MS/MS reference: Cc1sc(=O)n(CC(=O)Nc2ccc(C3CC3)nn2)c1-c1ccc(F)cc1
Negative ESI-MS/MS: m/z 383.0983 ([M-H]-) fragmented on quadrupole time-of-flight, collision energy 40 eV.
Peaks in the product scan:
No.,Mass,I,label
1,134.072,36,C7H8N3-
2,158.041,22,
3,160.057,43,
4,162.071,4,
5,162.073,4,
6,186.039,7,C11H8NS-
7,188.053,100,C11H10NS-
8,202.032,3,
9,202.034,5,
10,205.035,15,
11,208.023,80,
12,222.040,5,C11H9FNOS-
